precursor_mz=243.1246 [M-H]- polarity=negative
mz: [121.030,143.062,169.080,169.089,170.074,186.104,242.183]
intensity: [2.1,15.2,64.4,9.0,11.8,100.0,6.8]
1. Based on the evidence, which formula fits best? C13H16N4O
2. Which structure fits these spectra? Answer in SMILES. CNC(=O)NC(C)c1nc(-c2ccccc2)c[nH]1
3. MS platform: Bruker timsTOF Pro 2
4. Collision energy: stepped 20/40/60 eV
5. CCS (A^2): 159.4
